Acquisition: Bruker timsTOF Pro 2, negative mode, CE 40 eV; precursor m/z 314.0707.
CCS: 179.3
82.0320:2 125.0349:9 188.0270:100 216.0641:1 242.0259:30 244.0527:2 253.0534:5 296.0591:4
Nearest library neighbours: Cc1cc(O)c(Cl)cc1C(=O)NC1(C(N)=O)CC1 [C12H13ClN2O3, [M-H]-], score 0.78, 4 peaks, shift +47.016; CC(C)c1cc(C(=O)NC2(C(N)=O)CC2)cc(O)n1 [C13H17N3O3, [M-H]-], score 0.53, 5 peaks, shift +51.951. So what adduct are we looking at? [M-H]-. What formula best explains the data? C16H14ClN3O2. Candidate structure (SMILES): NC(=O)C1(NC(=O)c2cncc(-c3ccc(Cl)cc3)c2)CC1.
